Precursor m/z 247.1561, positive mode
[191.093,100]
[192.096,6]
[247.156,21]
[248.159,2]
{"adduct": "[M+H]+", "formula": "C13H18N4O", "fragments": "191.093 C9H11N4O+", "smiles": "CN(C)c1cncc(-c2nc(C(C)(C)C)no2)c1", "instrument": "Bruker timsTOF Pro 2", "collision_energy": "20 eV", "ccs": "167.0"}
